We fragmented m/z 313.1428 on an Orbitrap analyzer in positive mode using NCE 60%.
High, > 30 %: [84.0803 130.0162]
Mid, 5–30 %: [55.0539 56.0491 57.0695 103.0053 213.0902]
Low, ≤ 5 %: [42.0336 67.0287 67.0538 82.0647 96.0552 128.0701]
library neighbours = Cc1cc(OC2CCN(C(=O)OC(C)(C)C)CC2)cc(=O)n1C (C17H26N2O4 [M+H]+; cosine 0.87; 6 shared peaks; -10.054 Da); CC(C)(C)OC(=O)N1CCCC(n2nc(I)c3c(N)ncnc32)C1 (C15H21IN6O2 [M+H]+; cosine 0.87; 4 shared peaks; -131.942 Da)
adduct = [M+H]+
candidate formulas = C14H21ClN4O2 (+0.7 ppm), C19H20O4 (-2.0 ppm), C12H25FN2O2S2 (+4.4 ppm); 19 CHNOPSFCl formulas within 5 ppm
formula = C14H21ClN4O2
fragments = 213.0902 C9H14ClN4+; 130.0162 C4H5ClN3+; 84.0803 C5H10N+; 56.0491 C3H6N+; 55.0539 C4H7+
neutral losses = C5H8O2 (a Boc group, as isobutene + CO2) to 213.0902
diagnostic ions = 84.0803 = tetrahydropyridinium (piperidine type); 57.0695 = butyl cation
smiles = CC(C)(C)OC(=O)N1CCC(Nc2cc(Cl)ncn2)CC1
